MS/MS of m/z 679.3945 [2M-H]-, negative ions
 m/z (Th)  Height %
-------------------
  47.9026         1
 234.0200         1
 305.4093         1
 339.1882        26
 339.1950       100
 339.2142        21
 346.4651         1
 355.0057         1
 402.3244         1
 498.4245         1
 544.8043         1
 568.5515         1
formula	C18H24N6O
fragments	339.1950 C18H23N6O-
instrument	Bruker timsTOF Pro 2
collision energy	20 eV
ccs	264.1
